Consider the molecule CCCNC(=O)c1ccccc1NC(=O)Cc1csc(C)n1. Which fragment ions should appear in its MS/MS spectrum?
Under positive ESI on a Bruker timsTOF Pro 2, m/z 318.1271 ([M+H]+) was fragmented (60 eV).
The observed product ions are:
m/z	I(rel) [%]	label
65.0385	4.7
70.9951	96.7
90.0338	4.7	C6H4N+
92.0495	38.5	C6H6N+
112.0218	100.0	C5H6NS+
120.0449	43.4	C7H6NO+
128.0495	4.6	C9H6N+
140.0171	5.6	C6H6NOS+
156.0448	4.4
172.0224	9.4
Ion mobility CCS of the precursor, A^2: 178.4
